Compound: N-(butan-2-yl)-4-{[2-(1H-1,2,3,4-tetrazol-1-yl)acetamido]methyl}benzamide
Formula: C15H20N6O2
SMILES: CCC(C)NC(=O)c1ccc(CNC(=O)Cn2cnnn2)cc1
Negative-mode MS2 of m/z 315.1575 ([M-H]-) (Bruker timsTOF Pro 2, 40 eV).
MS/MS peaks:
strong (>30%): 104.0512 [C7H6N-] 176.1063 [C11H14NO-]
medium (5-30%): 104.0484 118.0648 [C8H8N-] 146.0614 [C9H8NO-] 203.1188 [C12H15N2O-] 231.1150 [C13H15N2O2-]
weak (<5%): 98.0347 116.0494 [C8H6N-] 188.0845 190.1244 [C12H16NO-] 217.1321 230.1379 245.1330 287.1471
CCS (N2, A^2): 188.7
